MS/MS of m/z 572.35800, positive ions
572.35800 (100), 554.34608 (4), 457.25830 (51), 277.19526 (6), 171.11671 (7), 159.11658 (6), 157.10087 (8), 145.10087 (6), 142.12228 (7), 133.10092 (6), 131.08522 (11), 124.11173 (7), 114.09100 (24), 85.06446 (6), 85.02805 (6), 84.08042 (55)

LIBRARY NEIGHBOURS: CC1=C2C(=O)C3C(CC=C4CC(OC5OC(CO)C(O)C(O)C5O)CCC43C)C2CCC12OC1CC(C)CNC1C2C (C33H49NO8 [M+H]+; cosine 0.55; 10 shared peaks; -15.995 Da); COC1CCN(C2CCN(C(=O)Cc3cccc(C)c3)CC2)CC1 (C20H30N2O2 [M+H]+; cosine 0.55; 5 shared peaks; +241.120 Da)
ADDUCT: [M+H]+
FORMULA: C33H49NO7
RDBE: 10
SMILES: Cc1c(C(C)C2NCC(C)CC2O)ccc2c1CC1C2CC=C2CC(OC3OC(CO)C(O)C(O)C3O)CCC21C
NAME: Veratrosine
MAIN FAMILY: Melanthiaceae
INSTRUMENT: Orbitrap ID-X
COLLISION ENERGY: merged NCE 20/45/60
